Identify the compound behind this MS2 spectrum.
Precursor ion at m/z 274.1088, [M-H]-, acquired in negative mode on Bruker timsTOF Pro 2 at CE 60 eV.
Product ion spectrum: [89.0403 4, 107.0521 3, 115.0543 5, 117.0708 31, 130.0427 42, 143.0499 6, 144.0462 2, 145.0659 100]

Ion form [M-H]-; neutral M computed as 274.1088 + 1.0073 = 275.1161.
Q: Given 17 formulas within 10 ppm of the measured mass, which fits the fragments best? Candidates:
C15H17NO4 +1.2 ppm, 98%
C13H19F2NOS +1.9 ppm, 94%
C9H18N5O3P +4.9 ppm, 97%
C8H14FN7O3 +6.8 ppm, 100%
C13H14FN5O -7.9 ppm, 98%
Fragment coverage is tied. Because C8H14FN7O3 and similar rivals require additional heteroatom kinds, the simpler C15H17NO4 is chosen (+1.2 ppm; RDBE 8).
The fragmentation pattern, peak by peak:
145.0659 C10H9O-, loss of C5H7NO3
143.0499 C10H7O-, loss of C5H9NO3
130.0427 C9H6O-, loss of C6H10NO3
117.0708 C9H9-, loss of C6H7NO4
115.0543 C9H7-, loss of C6H9NO4
Fragmentation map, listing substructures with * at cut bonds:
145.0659 *C1=Cc2cc(C)ccc2OC1
143.0499 *C1=Cc2cc(C)ccc2OC1
130.0427 *C1=Cc2cc(*)ccc2OC1
Correct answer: Cc1ccc2c(c1)C=C(C(=O)NC(C)CC(=O)O)CO2 with formula C15H17NO4
